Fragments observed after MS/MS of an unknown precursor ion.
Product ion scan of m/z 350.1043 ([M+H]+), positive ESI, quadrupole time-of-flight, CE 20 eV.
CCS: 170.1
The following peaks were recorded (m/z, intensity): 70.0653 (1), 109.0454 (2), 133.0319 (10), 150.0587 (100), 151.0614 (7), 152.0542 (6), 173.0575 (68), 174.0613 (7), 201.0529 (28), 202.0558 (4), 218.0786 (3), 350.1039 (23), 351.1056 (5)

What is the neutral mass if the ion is [M+H]+? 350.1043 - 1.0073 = 349.0970 Da.
Elemental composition C15H18F3NO3S (+3.1 ppm, RDBE 6), picked from 87 formulas within 10 ppm.
Fragment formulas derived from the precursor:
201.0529 C10H8F3O+, loss of C5H11NO2S
173.0575 C9H8F3+, loss of C6H11NO3S
150.0587 C5H12NO2S+, loss of C10H7F3O
133.0319 C5H9O2S+, loss of C10H10F3NO
Product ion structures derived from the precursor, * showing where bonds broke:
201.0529 *C(=O)CC(c1ccccc1)C(F)(F)F
173.0575 *CC(c1ccccc1)C(F)(F)F
150.0587 *NC1(C)CCS(=O)(=O)C1
133.0319 *C1(C)CCS(=O)(=O)C1
We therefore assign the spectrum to CC1(NC(=O)CC(c2ccccc2)C(F)(F)F)CCS(=O)(=O)C1, a compound of formula C15H18F3NO3S.
